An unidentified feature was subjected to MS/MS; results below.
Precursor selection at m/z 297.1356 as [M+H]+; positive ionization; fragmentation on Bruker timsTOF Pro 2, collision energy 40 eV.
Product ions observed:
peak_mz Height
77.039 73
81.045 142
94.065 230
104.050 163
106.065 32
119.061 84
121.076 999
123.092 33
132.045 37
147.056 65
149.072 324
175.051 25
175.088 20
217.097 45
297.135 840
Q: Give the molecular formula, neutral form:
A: C16H16N4O2
Q: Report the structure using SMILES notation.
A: O=C(Nc1ccc2c(c1)C(=O)NC2)C1CCn2cncc2C1
